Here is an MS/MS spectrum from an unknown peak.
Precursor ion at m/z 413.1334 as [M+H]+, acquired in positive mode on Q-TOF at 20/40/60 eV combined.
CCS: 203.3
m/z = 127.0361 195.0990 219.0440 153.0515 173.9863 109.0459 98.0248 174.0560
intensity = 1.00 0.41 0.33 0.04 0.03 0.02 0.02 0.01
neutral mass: 412.1268
formula: C19H22F2N2O4S
smiles: c1(C(=O)NC2(c3ccc(F)cc3F)CCCCC2)ccc(S(=O)(=O)N(C)C)o1
